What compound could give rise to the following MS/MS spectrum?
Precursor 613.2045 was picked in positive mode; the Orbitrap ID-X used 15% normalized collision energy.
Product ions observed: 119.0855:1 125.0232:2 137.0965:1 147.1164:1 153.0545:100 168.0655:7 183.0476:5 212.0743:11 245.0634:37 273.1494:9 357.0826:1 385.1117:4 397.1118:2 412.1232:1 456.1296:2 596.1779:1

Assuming [M+NH4]+, subtracting the adduct gives 613.2045 - 18.0338 = 595.1707 Da for the neutral.
Elemental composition C31H33NO7S2 (+1.4 ppm, RDBE 16), picked from 374 formulas within 5 ppm.
MS2 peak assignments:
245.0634 C14H13O2S+, loss of C17H24N2O5S
212.0743 C10H14NO2S+, loss of C21H23NO5S
183.0476 C9H11O2S+, loss of C22H26N2O5S
168.0655 C8H10NO3+, loss of C23H27NO4S2
153.0545 C8H9O3+, loss of C23H28N2O4S2
Fragments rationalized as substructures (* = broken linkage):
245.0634 *Cc1ccc(-c2cccc(S(C)(=O)=O)c2)cc1
183.0476 *S(=O)(=O)c1c(C)cc(C)cc1C
168.0655 *N(*)Cc1ccc(C(=O)OCC)o1
153.0545 *Cc1ccc(C(=O)OCC)o1
Into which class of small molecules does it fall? Biphenyls and derivatives
The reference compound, CCOC(=O)c1ccc(CN(Cc2ccc(-c3cccc(S(C)(=O)=O)c3)cc2)S(=O)(=O)c2c(C)cc(C)cc2C)o1, has the formula C31H33NO7S2.
